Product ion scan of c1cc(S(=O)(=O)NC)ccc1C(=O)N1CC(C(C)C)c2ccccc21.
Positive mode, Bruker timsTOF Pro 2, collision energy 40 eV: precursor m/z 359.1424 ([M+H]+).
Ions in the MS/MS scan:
m=105.0337;h=22 [C7H5O+] m=106.0653;h=43 [C7H8N+] m=118.0658;h=27 [C8H8N+] m=121.0288;h=123 m=132.0447;h=23 [C8H6NO+] m=134.0606;h=660 [C8H8NO+] m=198.0226;h=1000 [C8H8NO3S+] m=200.0197;h=68 m=359.1421;h=72 [C19H23N2O3S+]
